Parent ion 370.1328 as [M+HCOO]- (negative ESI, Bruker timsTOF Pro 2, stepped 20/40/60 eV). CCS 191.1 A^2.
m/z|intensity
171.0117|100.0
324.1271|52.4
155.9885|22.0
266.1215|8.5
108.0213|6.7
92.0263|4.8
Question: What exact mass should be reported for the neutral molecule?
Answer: 325.1348
Question: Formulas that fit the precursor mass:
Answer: C16H23NO4S (-0.6 ppm), C9H20F5N5S (-4.2 ppm), C12H22F2N3O3P (-6.4 ppm); 38 CHNOPSFCl formulas within 10 ppm
Question: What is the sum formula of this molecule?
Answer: C16H23NO4S
Question: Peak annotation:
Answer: 324.1271 C16H22NO4S-, 171.0117 C7H7O3S-, 155.9885 C6H4O3S-
Question: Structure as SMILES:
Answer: CS(=O)(=O)c1ccc(OCC(=O)NC2CCCCCC2)cc1
